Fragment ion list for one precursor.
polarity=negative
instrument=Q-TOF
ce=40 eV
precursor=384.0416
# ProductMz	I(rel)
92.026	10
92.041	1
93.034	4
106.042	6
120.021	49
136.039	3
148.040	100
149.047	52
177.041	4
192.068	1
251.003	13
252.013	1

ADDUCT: [M+HCOO]-
NEUTRAL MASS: 339.0429
PRECURSOR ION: C17H16Cl2NO5-
FRAGMENTS: 251.003 C13H9Cl2O-, 148.040 C8H6NO2-, 93.034 C6H5O-
FORMULA: C16H15Cl2NO3
RDBE: 9
GROUPS: amide; alcohol; benzene ring; aryl chloride
SMILES: O=C(NCCO)c1ccc(OCc2ccc(Cl)c(Cl)c2)cc1
